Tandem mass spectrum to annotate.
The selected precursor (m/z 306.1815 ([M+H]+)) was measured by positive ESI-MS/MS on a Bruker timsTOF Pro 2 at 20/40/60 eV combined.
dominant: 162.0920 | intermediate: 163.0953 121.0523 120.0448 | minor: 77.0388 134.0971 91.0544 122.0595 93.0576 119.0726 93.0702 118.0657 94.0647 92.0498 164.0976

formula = C16H23N3O3
smiles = Cc1cc(C(=O)N2CCCC(O)(C(N)=O)C2)c(C)n1C1CC1
name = 1-(1-cyclopropyl-2,5-dimethyl-1H-pyrrole-3-carbonyl)-3-hydroxypiperidine-3-carboxamide
